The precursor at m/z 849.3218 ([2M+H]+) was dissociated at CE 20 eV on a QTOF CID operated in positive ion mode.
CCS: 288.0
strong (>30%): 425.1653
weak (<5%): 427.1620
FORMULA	C22H24N4O3S
